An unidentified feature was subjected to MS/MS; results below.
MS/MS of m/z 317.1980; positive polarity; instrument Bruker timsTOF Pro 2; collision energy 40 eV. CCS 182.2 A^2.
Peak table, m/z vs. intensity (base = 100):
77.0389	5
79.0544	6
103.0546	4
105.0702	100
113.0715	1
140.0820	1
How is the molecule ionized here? [M+H]+
Candidate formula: C17H24N4O2
Structure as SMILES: C(c1ccc(C)cc1)N1CCC(NC(=O)N2CC(=O)N(C)C2)C1
